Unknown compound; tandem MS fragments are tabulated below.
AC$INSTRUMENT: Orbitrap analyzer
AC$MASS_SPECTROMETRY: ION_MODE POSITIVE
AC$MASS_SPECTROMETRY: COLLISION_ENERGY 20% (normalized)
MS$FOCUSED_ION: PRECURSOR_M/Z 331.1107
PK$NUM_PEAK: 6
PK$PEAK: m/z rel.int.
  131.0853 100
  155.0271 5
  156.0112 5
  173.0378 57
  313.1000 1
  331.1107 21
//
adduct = [M+H]+
formula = C17H18N2O3S
smiles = Cc1nc(CNC(=O)C2CCCc3ccccc32)sc1C(=O)O
